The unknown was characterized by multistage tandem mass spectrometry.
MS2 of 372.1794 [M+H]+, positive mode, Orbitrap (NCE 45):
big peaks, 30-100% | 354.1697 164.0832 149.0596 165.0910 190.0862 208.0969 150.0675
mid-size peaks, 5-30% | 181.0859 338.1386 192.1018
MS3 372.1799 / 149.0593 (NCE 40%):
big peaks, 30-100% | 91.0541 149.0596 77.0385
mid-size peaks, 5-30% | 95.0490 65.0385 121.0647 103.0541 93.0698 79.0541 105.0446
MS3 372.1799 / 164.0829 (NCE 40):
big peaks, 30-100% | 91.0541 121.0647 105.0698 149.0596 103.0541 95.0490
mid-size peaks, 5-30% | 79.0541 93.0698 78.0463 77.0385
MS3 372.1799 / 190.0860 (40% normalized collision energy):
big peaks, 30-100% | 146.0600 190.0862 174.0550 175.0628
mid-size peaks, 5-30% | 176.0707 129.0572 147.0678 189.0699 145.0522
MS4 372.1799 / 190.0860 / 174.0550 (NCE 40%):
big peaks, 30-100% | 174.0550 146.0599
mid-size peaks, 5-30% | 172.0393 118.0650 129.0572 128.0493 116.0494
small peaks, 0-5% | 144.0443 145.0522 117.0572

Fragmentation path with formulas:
C21H26NO5+, minus C12H17NO3 gives C9H9O2+
C21H26NO5+, minus C11H14NO3 gives C10H12O2+
C21H26NO5+, minus C10H14O3 gives C11H12NO2+, minus CH4 gives C10H8NO2+
FORMULA: C21H25NO5
CLASS: Protoberberine alkaloids and derivatives
SMILES: COc1cc2c(cc1OC)C1Cc3ccc(OC)c(OC)c3C[N+]1([O-])CC2
NAME: Corynoxidine
